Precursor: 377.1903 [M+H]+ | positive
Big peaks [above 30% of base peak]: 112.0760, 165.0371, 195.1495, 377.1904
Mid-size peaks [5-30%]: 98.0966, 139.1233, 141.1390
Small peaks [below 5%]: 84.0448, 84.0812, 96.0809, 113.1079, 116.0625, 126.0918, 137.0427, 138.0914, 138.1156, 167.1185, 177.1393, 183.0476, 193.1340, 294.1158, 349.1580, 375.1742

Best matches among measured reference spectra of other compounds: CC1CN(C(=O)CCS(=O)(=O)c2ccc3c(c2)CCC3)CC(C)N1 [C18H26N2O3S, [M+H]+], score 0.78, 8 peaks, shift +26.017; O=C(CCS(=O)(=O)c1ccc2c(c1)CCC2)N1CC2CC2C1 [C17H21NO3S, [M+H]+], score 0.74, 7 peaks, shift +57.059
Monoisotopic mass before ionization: 376.1821
Formulas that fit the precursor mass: C10H29FN8O2S2 (-2.3 ppm), C20H28N2O3S (+2.6 ppm), C19H31Cl2FN2 (-4.8 ppm), C17H32N2O3S2 (-6.4 ppm), C11H28N4O10 (+6.6 ppm); 75 CHNOPSFCl formulas within 10 ppm
Formula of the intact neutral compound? C20H28N2O3S
Precursor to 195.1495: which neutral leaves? C9H10O2S
Contained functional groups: amide; sulfone; tertiary amine; benzene ring; pyrrolidine
Structure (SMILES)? O=C(CCS(=O)(=O)c1ccc2c(c1)CCC2)N1CCCN2CCCC2C1
Instrument: Bruker timsTOF Pro 2
Collision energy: 40 eV
CCS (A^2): 188.4
